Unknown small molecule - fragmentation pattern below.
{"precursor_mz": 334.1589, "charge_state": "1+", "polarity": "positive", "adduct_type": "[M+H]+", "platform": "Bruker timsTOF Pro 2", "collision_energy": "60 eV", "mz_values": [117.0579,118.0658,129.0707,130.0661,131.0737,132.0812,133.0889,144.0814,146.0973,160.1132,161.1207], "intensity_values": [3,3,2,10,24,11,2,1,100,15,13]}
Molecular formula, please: C17H23N3O2S. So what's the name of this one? 8-ethyl-1-{[1-(propan-2-yl)-1H-imidazol-4-yl]sulfonyl}-1,2,3,4-tetrahydroquinoline. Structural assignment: CCc1cccc2c1N(S(=O)(=O)c1cn(C(C)C)cn1)CCC2.
